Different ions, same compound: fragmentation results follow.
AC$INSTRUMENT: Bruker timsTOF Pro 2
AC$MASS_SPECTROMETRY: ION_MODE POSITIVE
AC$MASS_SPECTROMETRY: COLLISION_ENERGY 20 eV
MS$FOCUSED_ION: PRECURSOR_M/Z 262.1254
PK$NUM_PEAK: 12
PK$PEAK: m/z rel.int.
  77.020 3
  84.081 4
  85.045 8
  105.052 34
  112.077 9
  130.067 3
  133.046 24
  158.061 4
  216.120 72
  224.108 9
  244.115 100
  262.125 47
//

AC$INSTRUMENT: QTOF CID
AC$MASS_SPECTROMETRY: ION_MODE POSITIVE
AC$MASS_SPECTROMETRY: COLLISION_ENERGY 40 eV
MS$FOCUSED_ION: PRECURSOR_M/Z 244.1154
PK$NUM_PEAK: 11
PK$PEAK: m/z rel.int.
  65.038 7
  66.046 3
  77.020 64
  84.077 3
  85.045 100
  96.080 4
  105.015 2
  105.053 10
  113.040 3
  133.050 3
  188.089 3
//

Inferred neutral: 261.1181 from 262.1254 as [M+H]+; 261.1187 from 244.1154 as [M+H-H2O]+
Best-fit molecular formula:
C12H17F2NO3
Which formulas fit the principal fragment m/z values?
from the [M+H]+ precursor, 244.115 C12H16F2NO2+, 216.120 C11H16F2NO+, 133.046 C6H7F2O+, 112.077 C6H10NO+, 105.052 C5H7F2+
Any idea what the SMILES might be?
C1CCC1(C(=O)N1CCCC(C(=O)O)C1)C(F)F
